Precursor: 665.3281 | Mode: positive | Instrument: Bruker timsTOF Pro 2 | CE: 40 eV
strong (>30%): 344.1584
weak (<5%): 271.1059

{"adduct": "[2M+Na]+", "formula": "C16H23N3O4", "smiles": "CNC(=O)CC1(O)CCCN(C(=O)c2ccc(C)nc2OC)C1", "name": "2-[3-hydroxy-1-(2-methoxy-6-methylpyridine-3-carbonyl)piperidin-3-yl]-N-methylacetamide"}
